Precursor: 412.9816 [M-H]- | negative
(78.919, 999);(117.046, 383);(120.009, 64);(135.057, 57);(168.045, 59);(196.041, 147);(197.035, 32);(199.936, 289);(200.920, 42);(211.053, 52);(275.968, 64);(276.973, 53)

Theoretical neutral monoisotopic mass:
413.9885
Formula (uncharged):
C15H15BrN2O5S
MS2 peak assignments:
135.057 C7H7N2O-; 117.046 C7H5N2-; 78.919 Br-
Enter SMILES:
c1c(OC)c(Br)cc(OC)c1S(=O)(=O)Nc1ccccc1C(N)=O
Proper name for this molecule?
2-(4-bromo-2,5-dimethoxybenzenesulfonamido)benzamide
Instrument:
Bruker timsTOF Pro 2
CE:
60 eV
CCS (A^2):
180.2
